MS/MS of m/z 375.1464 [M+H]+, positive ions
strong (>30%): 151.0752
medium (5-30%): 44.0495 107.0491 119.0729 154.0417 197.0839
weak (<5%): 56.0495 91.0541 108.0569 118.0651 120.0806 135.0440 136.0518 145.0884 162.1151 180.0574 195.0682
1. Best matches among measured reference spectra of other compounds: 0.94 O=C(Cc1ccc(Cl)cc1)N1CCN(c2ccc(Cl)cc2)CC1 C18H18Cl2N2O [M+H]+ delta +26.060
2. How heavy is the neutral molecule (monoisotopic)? 374.1397
3. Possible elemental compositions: C19H23N2O4P (-1.1 ppm), C20H23ClN2O3 (-1.6 ppm), C9H18F4N10S (+4.9 ppm); 54 CHNOPSFCl formulas within 5 ppm
4. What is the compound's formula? C20H23ClN2O3
5. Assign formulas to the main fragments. 197.0839 C10H14ClN2+; 154.0417 C8H9ClN+; 151.0752 C9H11O2+
6. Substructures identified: amide; methoxy; aniline nitrogen; benzene ring; piperazine; aryl chloride
7. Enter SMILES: COc1ccc(CC(=O)N2CCN(c3ccc(Cl)cc3)CC2)cc1OC
8. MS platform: Orbitrap ID-X
9. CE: 60% (normalized)
